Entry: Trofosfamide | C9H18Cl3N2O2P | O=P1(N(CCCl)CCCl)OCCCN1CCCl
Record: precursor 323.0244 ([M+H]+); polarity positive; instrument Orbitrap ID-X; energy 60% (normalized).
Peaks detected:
abundant (> 30 %): 153.9819; 92.0259; 62.9994
less abundant (5–30 %): 141.9819; 140.0028; 136.0158; 120.0574; 116.9501; 106.0416; 56.0493
low abundance (≤ 5 %): 146.0365; 128.0258; 127.9662; 118.0417; 82.0648; 78.0103; 72.0442; 70.0649; 67.0540; 44.0494
